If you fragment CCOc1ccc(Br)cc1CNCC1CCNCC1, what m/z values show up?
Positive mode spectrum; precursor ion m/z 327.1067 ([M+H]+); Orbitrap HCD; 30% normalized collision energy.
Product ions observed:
{"peak_list": [[98.0960, 1.00, "C6H12N+"], [134.0724, 0.05, "C9H10O+"], [212.9912, 0.16, "C9H10BrO+"]]}
